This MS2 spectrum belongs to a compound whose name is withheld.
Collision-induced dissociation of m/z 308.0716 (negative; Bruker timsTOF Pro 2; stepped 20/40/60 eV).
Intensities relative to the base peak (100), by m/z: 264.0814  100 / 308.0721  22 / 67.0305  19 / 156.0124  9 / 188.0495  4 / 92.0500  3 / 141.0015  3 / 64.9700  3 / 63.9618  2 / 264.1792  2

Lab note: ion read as [M-H]-, so M = 308.0716 + 1.0073 = 309.0789 Da.
Formula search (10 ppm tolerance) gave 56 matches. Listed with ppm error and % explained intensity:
C11H9F2N7O2 +1.0 ppm, 96%
C13H15N3O4S +1.8 ppm, 99%
C10H16FN3O5S -1.9 ppm, 99%
C11H20NO5PS -3.6 ppm, 99%
C8H16ClN7O2S +4.5 ppm, 99%
Coverage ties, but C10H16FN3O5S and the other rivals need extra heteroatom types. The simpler C13H15N3O4S is right (+1.8 ppm; RDBE 8).
Given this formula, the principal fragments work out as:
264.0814 C12H14N3O2S-, loss of carbon dioxide (CO2)
188.0495 C6H10N3O2S-, loss of C7H4O2
156.0124 C6H6NO2S-, loss of C7H8N2O2
141.0015 C6H5O2S-, loss of C7H9N3O2
92.0500 C6H6N-, loss of C7H8N2O4S
67.0305 C3H3N2-, loss of C10H11NO4S
Observed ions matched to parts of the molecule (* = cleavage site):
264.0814 *c1cccc(S(=O)(=O)NCCCn2cccn2)c1
188.0495 *S(=O)(=O)NCCCn1cccn1
156.0124 *NS(=O)(=O)c1cccc(*)c1
141.0015 *c1cccc(S(*)(=O)=O)c1
The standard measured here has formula C13H15N3O4S and structure O=C(O)c1cccc(S(=O)(=O)NCCCn2cccn2)c1.
